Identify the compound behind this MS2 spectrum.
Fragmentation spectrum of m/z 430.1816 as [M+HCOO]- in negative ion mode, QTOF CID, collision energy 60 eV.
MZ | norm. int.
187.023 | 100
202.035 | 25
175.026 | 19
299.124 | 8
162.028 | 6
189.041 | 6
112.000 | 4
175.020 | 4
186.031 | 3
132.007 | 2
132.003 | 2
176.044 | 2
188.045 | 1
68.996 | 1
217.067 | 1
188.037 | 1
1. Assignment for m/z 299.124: C12H14F3N6-
2. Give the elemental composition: C16H22F3N7O
3. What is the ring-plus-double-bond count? 8
4. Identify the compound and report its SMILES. CC(C)NC(=O)CN1CCCN(c2ccc3nnc(C(F)(F)F)n3n2)CC1
